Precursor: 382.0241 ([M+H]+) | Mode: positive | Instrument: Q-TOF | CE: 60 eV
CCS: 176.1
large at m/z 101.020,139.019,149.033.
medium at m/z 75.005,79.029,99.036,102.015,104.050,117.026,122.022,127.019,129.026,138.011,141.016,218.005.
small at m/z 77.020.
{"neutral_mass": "381.0162", "precursor_ion": "C13H12ClF3N3O3S+", "fragments": "149.033 C5H4F3N2+; 138.011 C7H5ClN+; 129.026 C5H3F2N2+; 117.026 C4H3F2N2+; 102.015 C4H2F2N+; 99.036 C4H4FN2+; 79.029 C4H3N2+", "formula": "C13H11ClF3N3O3S", "groups": "amide; benzene ring; pyrazole; trifluoromethyl; aryl chloride", "smiles": "CS(=O)(=O)c1ccc(Cl)c(NC(=O)Cn2ccc(C(F)(F)F)n2)c1"}
